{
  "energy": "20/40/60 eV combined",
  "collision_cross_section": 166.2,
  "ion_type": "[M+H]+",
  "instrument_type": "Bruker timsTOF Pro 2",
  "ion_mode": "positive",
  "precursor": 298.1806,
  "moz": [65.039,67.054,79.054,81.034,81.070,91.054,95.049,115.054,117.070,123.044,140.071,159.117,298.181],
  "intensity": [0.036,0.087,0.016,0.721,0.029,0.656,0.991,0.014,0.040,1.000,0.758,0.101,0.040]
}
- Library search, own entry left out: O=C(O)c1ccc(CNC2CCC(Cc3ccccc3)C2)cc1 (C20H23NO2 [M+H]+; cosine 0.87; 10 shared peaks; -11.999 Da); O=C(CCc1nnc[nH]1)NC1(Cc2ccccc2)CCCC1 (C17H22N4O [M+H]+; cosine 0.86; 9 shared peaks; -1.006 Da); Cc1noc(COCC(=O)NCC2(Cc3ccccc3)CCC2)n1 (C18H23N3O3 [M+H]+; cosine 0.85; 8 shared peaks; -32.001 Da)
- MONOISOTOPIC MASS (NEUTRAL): 297.1729
- Formulas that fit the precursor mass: C10H25FN5O2P (+1.1 ppm), C19H23NO2 (+1.5 ppm), C14H24ClN5 (+4.4 ppm), C9H24FN7OS (-4.7 ppm); 20 CHNOPSFCl formulas within 10 ppm
- State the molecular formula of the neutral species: C19H23NO2
- What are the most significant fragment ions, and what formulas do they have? 159.117 C12H15+; 140.071 C7H10NO2+; 123.044 C7H7O2+; 117.070 C9H9+; 95.049 C6H7O+; 91.054 C7H7+; 81.034 C5H5O+; 67.054 C5H7+
- Write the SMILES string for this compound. N(C(=O)CCc1ccoc1)C1(Cc2ccccc2)CCCC1
